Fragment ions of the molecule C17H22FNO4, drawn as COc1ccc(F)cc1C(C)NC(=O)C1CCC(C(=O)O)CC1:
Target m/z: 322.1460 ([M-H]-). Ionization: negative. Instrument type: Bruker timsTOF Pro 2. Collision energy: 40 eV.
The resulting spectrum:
# Ion m/z	RA
83.051	2
95.031	100
111.026	3
123.081	4
125.039	10
125.097	8
134.061	3
137.041	34
138.035	11
138.039	2
152.072	47
152.108	9
153.056	5
184.094	2
184.097	3
257.087	2
274.088	4
304.135	16
CCS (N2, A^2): 186.1
